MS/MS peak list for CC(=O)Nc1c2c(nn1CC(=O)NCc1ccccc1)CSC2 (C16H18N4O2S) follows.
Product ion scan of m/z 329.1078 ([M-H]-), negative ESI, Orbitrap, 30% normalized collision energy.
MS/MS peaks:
92.051 : 8.5
120.057 : 31.0 (C6H6N3-)
125.018 : 2.8 (C5H5N2S-)
152.029 : 8.7 (C6H6N3S-)
162.068 : 3.4 (C8H8N3O-)
178.045 : 8.6 (C8H8N3S-)
180.024 : 7.3 (C7H6N3OS-)
196.055 : 17.5 (C8H10N3OS-)
198.093 : 2.2
225.103 : 14.4 (C14H13N2O-)
226.099 : 4.1 (C13H12N3O-)
253.109 : 100.0 (C14H13N4O-)
287.097 : 69.5 (C14H15N4OS-)
329.108 : 36.7 (C16H17N4O2S-)
